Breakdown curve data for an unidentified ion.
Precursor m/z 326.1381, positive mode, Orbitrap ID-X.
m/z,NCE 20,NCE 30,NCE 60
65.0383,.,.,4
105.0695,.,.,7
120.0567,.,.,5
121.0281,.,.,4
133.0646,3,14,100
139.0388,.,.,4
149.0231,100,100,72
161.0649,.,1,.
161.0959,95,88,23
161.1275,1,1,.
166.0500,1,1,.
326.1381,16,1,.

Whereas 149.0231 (C8H5O3+) is the most intense fragment under gentle conditions, 133.0646 (C9H9O+) prevails under harsh ones.
Ion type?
[M+H]+
Molecular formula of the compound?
C19H19NO4
Identify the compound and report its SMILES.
CC(Cc1ccc2c(c1)CCO2)NC(=O)c1ccc2c(c1)OCO2
